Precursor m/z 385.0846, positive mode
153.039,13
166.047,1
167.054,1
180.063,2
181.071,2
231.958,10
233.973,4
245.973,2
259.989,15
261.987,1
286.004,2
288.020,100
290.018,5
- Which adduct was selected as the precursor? [M+H]+
- Formula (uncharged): C16H19BrF2N4
- Which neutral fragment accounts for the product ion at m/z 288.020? C4H7N3
- Can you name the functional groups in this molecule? secondary amine, aniline nitrogen, benzene ring, piperidine, pyrazole, aryl fluoride, aryl bromide
- SMILES: Fc1cc(Br)c(CNCc2cc[nH]n2)c(N2CCCCC2)c1F
- MS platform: Bruker timsTOF Pro 2
- CE: 40 eV
- Collision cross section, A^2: 173.9
